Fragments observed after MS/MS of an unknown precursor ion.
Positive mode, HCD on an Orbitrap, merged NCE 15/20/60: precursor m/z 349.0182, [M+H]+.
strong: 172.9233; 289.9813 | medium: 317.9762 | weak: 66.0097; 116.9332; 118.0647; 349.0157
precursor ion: C15H14BrN2O3+
neutral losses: CH5N (methylamine) to 317.9762
formula: C15H13BrN2O3
rdbe: 10
groups: amide, benzene ring, furan, aryl bromide
smiles: CNC(=O)C1Cc2ccccc2N1C(=O)c1ccc(Br)o1
